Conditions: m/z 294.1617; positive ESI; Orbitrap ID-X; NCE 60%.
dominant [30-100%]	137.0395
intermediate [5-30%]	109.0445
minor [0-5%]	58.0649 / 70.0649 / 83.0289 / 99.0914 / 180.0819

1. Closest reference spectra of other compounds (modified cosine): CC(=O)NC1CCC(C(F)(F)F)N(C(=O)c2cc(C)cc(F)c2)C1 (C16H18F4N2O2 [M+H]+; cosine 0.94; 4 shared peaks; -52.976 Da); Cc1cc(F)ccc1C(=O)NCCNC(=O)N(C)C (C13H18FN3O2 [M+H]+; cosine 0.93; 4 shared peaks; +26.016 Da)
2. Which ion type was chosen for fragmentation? [M+H]+
3. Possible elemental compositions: C8H20FN9S (-0.7 ppm), C15H20FN3O2 (+1.6 ppm), C14H25ClFNO2 (-4.6 ppm); 8 CHNOPSFCl formulas within 5 ppm
4. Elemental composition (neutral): C15H20FN3O2
5. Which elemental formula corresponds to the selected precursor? C15H21FN3O2+
6. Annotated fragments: 137.0395 C8H6FO+, 109.0445 C7H6F+
7. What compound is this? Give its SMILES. CNC(=O)CN1CCN(C(=O)c2cc(C)ccc2F)CC1
